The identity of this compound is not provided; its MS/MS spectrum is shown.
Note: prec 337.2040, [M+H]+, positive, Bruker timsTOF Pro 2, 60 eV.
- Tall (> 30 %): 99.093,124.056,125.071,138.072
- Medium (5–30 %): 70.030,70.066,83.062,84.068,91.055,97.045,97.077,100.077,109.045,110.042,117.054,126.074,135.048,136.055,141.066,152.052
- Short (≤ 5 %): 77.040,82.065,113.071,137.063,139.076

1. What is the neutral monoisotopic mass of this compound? 336.1962
2. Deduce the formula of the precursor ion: C17H26FN4O2+
3. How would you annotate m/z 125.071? C6H9N2O+
4. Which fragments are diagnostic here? 109.045 = fluorobenzyl
5. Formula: C17H25FN4O2
6. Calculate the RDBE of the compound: 7
7. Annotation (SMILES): CC(C)N(C)C(=O)N1CCN(CC(=O)Nc2ccc(F)cc2)CC1
8. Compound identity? 4-{[(4-fluorophenyl)carbamoyl]methyl}-N-methyl-N-(propan-2-yl)piperazine-1-carboxamide
